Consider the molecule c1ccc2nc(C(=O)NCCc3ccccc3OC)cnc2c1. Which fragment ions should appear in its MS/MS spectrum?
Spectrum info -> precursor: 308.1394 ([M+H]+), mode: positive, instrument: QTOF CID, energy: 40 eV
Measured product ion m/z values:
BIG PEAKS [above 30% of base peak]: 105.0707 [C8H9+] 129.0455 [C8H5N2+] 135.0813 [C9H11O+] | MID-SIZE PEAKS [5-30%]: 77.0388 [C6H5+] 79.0544 [C6H7+] 103.0548 [C8H7+] 120.0576 | SMALL PEAKS [below 5%]: 102.0343
